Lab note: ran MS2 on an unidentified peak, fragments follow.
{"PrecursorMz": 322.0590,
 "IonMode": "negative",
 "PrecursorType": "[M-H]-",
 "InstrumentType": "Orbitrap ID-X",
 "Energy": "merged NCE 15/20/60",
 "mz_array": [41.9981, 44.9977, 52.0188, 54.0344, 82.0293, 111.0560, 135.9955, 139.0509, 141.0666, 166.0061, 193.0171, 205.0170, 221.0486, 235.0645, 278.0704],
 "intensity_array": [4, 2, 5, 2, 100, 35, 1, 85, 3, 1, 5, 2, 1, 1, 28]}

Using [M-H]-, the arithmetic 322.0590 + 1.0073 gives 323.0663 Da for M.
36 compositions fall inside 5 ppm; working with C14H14ClN3O4 (-3.1 ppm; RDBE 9).
Assigned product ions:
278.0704 C13H13ClN3O2-, loss of carbon dioxide (CO2)
193.0171 C9H6ClN2O-, loss of C5H7NO3
139.0509 C6H7N2O2-, loss of C8H6ClNO2
111.0560 C5H7N2O-, loss of C9H6ClNO3
82.0293 C4H4NO-, loss of C10H9ClN2O3
52.0188 C3H2N-, loss of C11H11ClN2O4
41.9981 CNO-, loss of C13H13ClN2O3; cyanate
Output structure CN1N=C(C(=O)NC(C(=O)O)c2ccc(Cl)cc2)CCC1=O, formula C14H14ClN3O4.
